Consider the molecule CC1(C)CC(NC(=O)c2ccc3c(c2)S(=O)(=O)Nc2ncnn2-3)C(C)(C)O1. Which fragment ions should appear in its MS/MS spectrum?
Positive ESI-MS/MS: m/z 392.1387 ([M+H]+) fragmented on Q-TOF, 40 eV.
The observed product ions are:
    109.1016,92 <C8H13+>
    126.1280,67 <C8H16N+>
    130.0404,26
    157.0527,24
    248.0246,51 <C9H6N5O2S+>
    249.0080,999 <C9H5N4O3S+>
    266.0346,46
    318.0677,40 <C13H12N5O3S+>
